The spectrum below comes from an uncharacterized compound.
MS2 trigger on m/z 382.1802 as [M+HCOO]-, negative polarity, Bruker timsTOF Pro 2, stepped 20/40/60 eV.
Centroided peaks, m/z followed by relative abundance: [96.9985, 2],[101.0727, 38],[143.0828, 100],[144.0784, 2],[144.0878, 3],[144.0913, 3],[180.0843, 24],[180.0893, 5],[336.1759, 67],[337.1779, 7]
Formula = C17H27N3O2S
Smiles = C1CCCC(c2csc(CCNC(=O)C(C)(C)NC(C)=O)n2)C1
